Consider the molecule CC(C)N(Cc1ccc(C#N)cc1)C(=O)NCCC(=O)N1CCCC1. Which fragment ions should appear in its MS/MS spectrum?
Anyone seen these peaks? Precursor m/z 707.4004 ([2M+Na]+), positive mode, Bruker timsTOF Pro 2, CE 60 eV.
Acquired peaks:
Strong (30-100%): [169.098, 191.080 [C8H12N2NaO2+], 365.196 [C19H26N4NaO2+]]
Medium (5-30%): [175.123 [C11H15N2+]]
Weak (0-5%): [116.051 [C8H6N+], 126.093 [C7H12NO+]]
